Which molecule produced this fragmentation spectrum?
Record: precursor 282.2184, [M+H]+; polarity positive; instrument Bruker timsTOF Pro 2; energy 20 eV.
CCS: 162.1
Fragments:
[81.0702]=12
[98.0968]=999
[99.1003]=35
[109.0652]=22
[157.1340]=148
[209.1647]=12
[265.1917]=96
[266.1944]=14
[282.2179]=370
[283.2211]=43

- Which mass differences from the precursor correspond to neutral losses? H3N (ammonia) to 265.1917
- Formula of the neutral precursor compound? C15H27N3O2
- Structural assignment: CCC(=O)N1CCCN(C(=O)C2(N)CCCCC2)CC1
- Assigned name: 1-[4-(1-aminocyclohexanecarbonyl)-1,4-diazepan-1-yl]propan-1-one
